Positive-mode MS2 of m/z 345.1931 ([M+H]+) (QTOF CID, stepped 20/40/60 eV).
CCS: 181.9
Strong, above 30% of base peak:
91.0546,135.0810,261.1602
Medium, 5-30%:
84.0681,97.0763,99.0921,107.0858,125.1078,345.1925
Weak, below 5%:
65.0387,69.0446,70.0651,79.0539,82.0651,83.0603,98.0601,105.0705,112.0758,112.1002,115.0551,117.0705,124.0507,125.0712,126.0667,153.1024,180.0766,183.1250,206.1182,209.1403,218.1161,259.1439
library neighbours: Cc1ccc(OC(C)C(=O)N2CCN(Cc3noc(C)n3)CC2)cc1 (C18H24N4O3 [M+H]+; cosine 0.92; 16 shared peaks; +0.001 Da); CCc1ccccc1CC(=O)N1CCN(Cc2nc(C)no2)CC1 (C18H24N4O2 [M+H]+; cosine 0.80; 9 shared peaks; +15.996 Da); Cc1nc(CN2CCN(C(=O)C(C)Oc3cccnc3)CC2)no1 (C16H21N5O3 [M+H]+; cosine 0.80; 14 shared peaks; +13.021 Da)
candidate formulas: C13H27F3N4OS (+0.2 ppm), C9H26FN8O3P (+2.5 ppm), C18H24N4O3 (+2.9 ppm), C13H30FN2O5P (-5.3 ppm), C18H27ClF2N2 (+8.0 ppm); 42 CHNOPSFCl formulas within 10 ppm
formula: C18H24N4O3
precursor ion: C18H25N4O3+
fragments: 261.1602 C15H21N2O2+, 135.0810 C9H11O+, 125.1078 C7H13N2+, 107.0858 C8H11+, 99.0921 C5H11N2+, 97.0763 C5H9N2+, 91.0546 C7H7+, 84.0681 C4H8N2+
smiles: C1CN(C(=O)C(C)Oc2cccc(C)c2)CCN1Cc1noc(C)n1
name: 1-{4-[(5-methyl-1,2,4-oxadiazol-3-yl)methyl]piperazin-1-yl}-2-(3-methylphenoxy)propan-1-one
